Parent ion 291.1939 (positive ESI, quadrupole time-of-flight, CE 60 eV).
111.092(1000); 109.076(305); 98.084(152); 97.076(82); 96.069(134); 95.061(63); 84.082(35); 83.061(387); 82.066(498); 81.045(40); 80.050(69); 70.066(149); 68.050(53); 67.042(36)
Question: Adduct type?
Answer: [M+H]+
Question: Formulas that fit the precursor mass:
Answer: C11H23FN6O2 (-0.1 ppm), C13H27ClN4O (-2.5 ppm), C16H25F3O (+3.0 ppm), C14H22N6O (+3.8 ppm), C16H28F2S (-4.7 ppm); 13 CHNOPSFCl formulas within 10 ppm
Question: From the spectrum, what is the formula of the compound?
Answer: C14H22N6O
Question: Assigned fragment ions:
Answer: 111.092 C6H11N2+; 109.076 C6H9N2+; 98.084 C5H10N2+; 83.061 C4H7N2+; 82.066 C5H8N+
Question: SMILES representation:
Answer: N1(C)CCN(CCc2ccnn2C)CC1c1nc(C)no1
